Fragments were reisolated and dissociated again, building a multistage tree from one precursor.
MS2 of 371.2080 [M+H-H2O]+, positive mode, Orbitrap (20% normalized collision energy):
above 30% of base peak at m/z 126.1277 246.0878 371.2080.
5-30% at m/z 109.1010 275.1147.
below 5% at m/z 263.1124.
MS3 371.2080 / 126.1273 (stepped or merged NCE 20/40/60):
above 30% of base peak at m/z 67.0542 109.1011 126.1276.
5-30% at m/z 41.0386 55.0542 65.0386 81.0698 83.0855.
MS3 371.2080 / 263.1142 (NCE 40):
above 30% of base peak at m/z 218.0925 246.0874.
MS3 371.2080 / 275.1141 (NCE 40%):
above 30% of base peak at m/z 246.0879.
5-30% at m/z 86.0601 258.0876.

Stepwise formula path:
C20H27N4O3+, minus C12H11N3O3 gives C8H16N+
C20H27N4O3+, minus C8H12 gives C12H15N4O3+
C20H27N4O3+, minus C7H12 gives C13H15N4O3+
1. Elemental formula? C20H28N4O4
2. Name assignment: 1-[(1-hydroxycycloheptyl)methyl]-3-[2-(morpholin-4-yl)-1,3-benzoxazol-6-yl]urea
3. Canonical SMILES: O=C(NCC1(O)CCCCCC1)Nc1ccc2nc(N3CCOCC3)oc2c1
